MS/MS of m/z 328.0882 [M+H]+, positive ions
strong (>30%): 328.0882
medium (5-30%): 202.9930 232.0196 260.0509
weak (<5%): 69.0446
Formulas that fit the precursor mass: C14H18ClN3O2S (+0.3 ppm), C10H8F3N9O (+1.6 ppm), C12H17N5O2S2 (-4.4 ppm); 36 CHNOPSFCl formulas within 5 ppm
Neutral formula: C14H18ClN3O2S
Parent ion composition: C14H19ClN3O2S+
What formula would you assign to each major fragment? 260.0509 C11H15ClNO2S+, 232.0196 C9H11ClNO2S+, 202.9930 C8H8ClO2S+, 69.0446 C3H5N2+
Groups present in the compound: sulfonamide; benzene ring; imidazole; aryl chloride
Top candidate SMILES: Cc1cc(S(=O)(=O)NCCCn2ccnc2)c(C)cc1Cl
Instrument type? Orbitrap ID-X
CE: 20% (normalized)
